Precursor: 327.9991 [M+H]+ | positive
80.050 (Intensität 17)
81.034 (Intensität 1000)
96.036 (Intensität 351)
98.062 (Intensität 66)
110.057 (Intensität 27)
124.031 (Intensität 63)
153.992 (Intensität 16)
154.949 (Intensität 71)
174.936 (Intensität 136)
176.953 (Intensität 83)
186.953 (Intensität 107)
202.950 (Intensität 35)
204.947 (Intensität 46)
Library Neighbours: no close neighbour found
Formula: C13H11BrFNO3
Fragments: 186.953 C7H5BrF+; 154.949 C6H4Br+; 96.036 C6H5F+
Smiles: O=C(COc1ccc(Br)cc1F)NCc1ccco1
Instrument: Bruker timsTOF Pro 2
Collision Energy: 60 eV
Ccs: 164.6
